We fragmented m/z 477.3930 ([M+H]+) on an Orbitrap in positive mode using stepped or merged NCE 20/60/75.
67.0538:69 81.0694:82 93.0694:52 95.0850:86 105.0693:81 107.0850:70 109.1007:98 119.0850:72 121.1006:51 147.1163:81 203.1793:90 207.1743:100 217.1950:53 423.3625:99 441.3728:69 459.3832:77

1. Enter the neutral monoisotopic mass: 476.3866
2. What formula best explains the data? C30H52O4
3. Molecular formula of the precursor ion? C30H53O4+
4. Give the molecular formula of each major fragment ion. 423.3625 C30H47O+; 207.1743 C14H23O+; 203.1793 C15H23+; 147.1163 C11H15+; 109.1007 C8H13+; 105.0693 C8H9+; 95.0850 C7H11+; 81.0694 C6H9+
5. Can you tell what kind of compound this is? Triterpenoids
6. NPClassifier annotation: Terpenoids > Triterpenoids > Dammarane and Protostane triterpenoids
7. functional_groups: alcohol; steroid-type tetracycle; prenyl
8. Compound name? Protopanaxatriol
9. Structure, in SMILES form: C1(C(C)(O)CCC=C(C)C)CCC2(C)C1C(O)CC1C3(C)CCC(O)C(C)(C)C3C(O)CC12C
10. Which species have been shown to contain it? Panax ginseng
